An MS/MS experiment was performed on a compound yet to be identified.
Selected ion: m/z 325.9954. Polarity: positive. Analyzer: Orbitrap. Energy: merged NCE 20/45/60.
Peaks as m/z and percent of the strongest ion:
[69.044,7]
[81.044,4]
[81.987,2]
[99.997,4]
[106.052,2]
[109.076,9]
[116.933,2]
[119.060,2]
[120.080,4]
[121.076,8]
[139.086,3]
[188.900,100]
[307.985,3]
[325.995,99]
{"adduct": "[M+H]+", "formula": "C12H12BrN3OS", "smiles": "O=C(c1cc(Br)cs1)N1CC(Cn2ccnc2)C1"}
